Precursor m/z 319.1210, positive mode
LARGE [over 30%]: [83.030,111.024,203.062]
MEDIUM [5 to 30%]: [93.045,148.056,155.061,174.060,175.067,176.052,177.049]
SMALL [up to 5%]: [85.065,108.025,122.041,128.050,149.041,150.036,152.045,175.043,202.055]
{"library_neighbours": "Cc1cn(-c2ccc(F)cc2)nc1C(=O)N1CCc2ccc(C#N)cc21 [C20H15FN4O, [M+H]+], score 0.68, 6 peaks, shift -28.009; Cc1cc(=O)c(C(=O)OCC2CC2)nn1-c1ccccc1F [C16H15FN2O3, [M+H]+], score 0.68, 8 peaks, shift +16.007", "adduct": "[M+H]+", "candidate_formulas": "C12H16F2N4O4 (-0.7 ppm), C10H19ClN8S (-1.5 ppm), C15H15FN4O3 (+2.8 ppm), C11H19F4N2O2P (+5.3 ppm), C12H25ClFO4P (-8.1 ppm); 61 CHNOPSFCl formulas within 10 ppm", "formula": "C15H15FN4O3", "precursor_ion": "C15H16FN4O3+", "fragments": "203.062 C11H8FN2O+, 176.052 C10H7FNO+, 175.067 C10H8FN2+, 174.060 C10H7FN2+, 93.045 C5H5N2+", "rdbe": "10", "smiles": "COC1CC(c2nc(C)no2)N(c2nc3cc(F)ccc3o2)C1", "instrument": "Bruker timsTOF Pro 2", "collision_energy": "60 eV", "ccs": "168.5"}
